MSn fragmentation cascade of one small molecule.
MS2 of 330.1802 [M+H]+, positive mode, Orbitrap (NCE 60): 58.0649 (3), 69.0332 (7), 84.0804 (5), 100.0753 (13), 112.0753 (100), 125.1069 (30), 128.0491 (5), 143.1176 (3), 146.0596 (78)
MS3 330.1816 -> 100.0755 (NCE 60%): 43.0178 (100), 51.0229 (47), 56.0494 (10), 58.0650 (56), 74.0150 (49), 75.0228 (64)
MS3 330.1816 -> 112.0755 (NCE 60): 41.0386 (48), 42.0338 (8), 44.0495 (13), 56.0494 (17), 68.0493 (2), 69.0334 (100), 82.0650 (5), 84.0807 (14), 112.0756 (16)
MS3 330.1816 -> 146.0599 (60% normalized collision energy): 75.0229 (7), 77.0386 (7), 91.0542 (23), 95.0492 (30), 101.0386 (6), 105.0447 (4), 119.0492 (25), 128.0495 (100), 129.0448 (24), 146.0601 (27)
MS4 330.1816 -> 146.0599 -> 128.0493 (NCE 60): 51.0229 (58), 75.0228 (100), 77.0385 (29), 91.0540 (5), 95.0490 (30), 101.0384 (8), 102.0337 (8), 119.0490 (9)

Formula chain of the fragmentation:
C18H24N3O3+ -(C13H14N2O2)-> C5H10NO+
C18H24N3O3+ -(C12H14N2O2)-> C6H10NO+
C18H24N3O3+ -(C9H16N2O2)-> C9H8NO+ -(H2O)-> C9H6N+
Which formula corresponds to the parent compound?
C18H23N3O3
Best-matching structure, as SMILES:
CN(CCN1CCCC1=O)C(=O)CC1CC(=O)Nc2ccccc21
